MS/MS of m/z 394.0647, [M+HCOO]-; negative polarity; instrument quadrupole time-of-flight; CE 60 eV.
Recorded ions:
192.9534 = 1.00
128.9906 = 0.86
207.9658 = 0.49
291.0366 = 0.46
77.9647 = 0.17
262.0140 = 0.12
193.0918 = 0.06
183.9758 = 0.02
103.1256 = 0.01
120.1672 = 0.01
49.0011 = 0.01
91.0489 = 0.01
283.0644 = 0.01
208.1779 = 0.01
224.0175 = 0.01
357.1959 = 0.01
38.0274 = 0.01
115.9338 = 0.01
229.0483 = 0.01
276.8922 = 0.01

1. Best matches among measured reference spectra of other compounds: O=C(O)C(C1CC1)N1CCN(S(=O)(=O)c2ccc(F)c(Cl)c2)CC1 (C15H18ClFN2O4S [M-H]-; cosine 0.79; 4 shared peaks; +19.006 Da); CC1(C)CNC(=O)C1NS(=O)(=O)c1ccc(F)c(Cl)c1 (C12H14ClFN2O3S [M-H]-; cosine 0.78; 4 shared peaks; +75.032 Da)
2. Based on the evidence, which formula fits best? C13H17ClFN3O3S
3. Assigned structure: c1cc(F)c(Cl)cc1S(=O)(=O)N1CCCC(NC(=O)NC)C1
